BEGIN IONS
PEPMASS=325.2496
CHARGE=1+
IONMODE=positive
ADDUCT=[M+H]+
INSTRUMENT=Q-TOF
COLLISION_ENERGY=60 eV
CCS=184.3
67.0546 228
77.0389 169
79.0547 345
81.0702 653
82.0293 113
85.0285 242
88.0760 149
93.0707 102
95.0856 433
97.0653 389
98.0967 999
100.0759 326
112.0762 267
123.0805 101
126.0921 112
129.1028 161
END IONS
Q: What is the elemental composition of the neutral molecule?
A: C18H32N2O3
Q: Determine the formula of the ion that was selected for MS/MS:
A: C18H33N2O3+
Q: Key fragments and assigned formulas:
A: 98.0967 C6H12N+; 95.0856 C7H11+; 81.0702 C6H9+
Q: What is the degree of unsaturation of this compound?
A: 4
Q: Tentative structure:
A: C1CCCC(CCC(=O)N2CC(CC)C(N3CCOCC3)C2)O1
